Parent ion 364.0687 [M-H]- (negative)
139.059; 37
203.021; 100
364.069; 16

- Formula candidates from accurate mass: C17H19NO4S2 (+1.2 ppm), C9H15F4N5O4S (-5.8 ppm), C10H19F3N3O4PS (-7.2 ppm); 122 CHNOPSFCl formulas within 10 ppm
- Which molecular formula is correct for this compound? C17H19NO4S2
- Top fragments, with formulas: 203.021 C8H11O2S2-; 139.059 C8H11S-
- Structure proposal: CC(C)(C)c1ccc(S(=O)(=O)N2c3ccccc3CC2C(=O)O)s1
- Instrument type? Bruker timsTOF Pro 2
- Which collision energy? 20 eV
- CCS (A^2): 186.4
